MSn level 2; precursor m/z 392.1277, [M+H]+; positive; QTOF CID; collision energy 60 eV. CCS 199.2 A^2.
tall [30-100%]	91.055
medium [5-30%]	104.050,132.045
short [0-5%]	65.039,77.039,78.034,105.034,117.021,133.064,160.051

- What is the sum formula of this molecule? C21H18ClN5O
- Enter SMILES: Cn1nnc2cc(C(=O)Nc3ccc(NCc4ccccc4)c(Cl)c3)ccc21
